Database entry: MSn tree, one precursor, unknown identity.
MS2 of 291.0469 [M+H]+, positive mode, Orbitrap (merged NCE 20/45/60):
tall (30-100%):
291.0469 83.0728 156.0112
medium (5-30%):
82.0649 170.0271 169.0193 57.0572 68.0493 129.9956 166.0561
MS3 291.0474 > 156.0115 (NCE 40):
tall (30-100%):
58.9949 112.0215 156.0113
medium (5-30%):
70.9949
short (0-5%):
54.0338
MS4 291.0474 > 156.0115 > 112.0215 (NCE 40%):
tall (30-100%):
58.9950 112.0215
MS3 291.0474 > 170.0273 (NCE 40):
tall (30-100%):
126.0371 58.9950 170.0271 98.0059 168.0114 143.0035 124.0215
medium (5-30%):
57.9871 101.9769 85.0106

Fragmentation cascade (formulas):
C10H15N2O4S2+ -(C4H9NO2S)-> C6H6NO2S+ -(CO2)-> C5H6NS+
C10H15N2O4S2+ -(C3H7NO2S)-> C7H8NO2S+
FORMULA	C10H14N2O4S2
SMILES	CS(=O)(=O)N1CCC(c2ncc(C(=O)O)s2)CC1
